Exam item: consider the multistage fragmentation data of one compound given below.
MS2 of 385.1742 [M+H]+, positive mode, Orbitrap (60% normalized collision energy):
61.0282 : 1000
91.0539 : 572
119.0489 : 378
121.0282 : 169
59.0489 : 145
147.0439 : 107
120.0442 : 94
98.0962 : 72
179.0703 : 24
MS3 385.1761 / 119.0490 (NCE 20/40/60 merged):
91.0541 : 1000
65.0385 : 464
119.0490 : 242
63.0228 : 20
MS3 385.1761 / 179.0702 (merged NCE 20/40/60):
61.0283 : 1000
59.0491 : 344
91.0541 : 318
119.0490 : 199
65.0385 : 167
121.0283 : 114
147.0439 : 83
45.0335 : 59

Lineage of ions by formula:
C21H25N2O5+, minus C13H18N2O4 gives C8H7O+
C21H25N2O5+, minus C11H14N2O2 gives C10H11O3+
1. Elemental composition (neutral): C21H24N2O5
2. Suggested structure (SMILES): COCCOc1ccccc1C(=O)Nc1ccc(C(=O)N2CCOCC2)cc1
